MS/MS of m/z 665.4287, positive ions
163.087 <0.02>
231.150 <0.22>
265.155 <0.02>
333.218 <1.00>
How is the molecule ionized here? [2M+H]+. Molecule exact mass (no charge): 332.2100. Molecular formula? C19H28N2O3. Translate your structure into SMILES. CC(NC(=O)NCc1ccc(COC2CCOCC2)cc1)C1CC1. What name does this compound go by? 3-(1-cyclopropylethyl)-1-({4-[(oxan-4-yloxy)methyl]phenyl}methyl)urea. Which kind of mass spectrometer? Bruker timsTOF Pro 2. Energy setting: 20 eV. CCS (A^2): 272.4.
